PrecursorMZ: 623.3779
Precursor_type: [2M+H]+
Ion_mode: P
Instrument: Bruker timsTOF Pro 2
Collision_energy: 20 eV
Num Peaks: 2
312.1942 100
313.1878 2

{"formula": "C16H21N7"}
